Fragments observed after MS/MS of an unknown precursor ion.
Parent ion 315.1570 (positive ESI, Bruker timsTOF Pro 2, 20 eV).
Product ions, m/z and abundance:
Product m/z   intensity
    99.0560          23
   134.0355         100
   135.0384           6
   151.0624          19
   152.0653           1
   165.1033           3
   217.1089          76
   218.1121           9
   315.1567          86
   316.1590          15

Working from [M+H]+: M = 315.1570 - 1.0073 = 314.1497 Da.
Mass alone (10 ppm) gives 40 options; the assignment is C15H18N6O2, error +1.9 ppm, RDBE 10.
Can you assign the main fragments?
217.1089 C11H13N4O+, loss of C4H6N2O
151.0624 C6H7N4O+, loss of C9H12N2O
134.0355 C6H4N3O+, loss of C9H15N3O
99.0560 C4H7N2O+, loss of C11H12N4O
Formula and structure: C15H18N6O2; Cn1cc(OC2CCCC2NC(=O)c2cnn(C)c2C#N)cn1
